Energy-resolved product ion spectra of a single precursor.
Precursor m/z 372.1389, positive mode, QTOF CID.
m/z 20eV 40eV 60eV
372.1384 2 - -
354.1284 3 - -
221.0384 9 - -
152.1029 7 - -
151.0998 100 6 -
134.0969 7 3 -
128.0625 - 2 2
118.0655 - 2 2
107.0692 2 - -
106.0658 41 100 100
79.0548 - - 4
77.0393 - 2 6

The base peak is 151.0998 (C9H13NO+) when the collision energy is low and 106.0658 (C7H8N+) when it is high.
1. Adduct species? [M+H]+
2. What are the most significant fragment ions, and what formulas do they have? 151.0998 C9H13NO+; 106.0658 C7H8N+
3. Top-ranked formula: C19H21N3O3S
4. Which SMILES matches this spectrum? Cc1ccc(-n2cc(S(=O)(=O)N(CC(C)O)c3ccccc3)cn2)cc1
